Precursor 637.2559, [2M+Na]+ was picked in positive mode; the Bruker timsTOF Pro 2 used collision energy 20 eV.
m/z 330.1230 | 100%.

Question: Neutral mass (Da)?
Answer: 307.1332
Question: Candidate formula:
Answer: C15H18FN3O3
